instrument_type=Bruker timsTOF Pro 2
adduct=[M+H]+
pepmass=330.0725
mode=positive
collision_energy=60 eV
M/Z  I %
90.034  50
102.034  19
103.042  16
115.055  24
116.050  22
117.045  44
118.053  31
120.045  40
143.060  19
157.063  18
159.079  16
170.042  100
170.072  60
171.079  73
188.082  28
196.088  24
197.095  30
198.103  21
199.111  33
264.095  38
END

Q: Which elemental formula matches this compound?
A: C13H13F2N3O3S
Q: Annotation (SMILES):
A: O=S1(=O)CCc2nnc(-c3cccc(OC(F)F)c3)n2CC1
